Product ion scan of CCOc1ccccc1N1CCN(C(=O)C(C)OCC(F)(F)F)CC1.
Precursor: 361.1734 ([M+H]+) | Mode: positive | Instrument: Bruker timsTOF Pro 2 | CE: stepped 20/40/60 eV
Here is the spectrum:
127.0370 : 25 "C4H6F3O+"
136.0759 : 9 "C8H10NO+"
164.1074 : 10 "C10H14NO+"
204.1257 : 9 "C12H16N2O+"
224.0897 : 16 "C9H13F3NO2+"
318.1316 : 13 "C15H19F3NO3+"
361.1743 : 100 "C17H24F3N2O3+"
